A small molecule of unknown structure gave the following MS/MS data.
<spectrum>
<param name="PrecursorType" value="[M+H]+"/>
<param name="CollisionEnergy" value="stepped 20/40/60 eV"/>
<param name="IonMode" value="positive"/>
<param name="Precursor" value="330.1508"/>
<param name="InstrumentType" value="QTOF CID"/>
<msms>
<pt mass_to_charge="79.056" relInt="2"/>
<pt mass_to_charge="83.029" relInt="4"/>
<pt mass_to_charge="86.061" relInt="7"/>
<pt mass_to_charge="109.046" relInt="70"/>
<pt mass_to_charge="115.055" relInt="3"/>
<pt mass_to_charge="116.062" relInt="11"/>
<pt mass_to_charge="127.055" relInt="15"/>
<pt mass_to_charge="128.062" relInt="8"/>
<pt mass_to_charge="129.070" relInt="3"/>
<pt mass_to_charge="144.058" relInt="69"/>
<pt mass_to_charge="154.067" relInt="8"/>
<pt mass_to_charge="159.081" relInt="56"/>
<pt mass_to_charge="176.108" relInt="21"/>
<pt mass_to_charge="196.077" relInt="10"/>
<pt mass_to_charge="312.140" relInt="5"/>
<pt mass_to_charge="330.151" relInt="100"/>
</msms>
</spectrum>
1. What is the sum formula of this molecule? C19H20FNO3
2. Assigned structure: COc1cccc(C2CC(O)CN2C(=O)Cc2ccc(F)cc2)c1
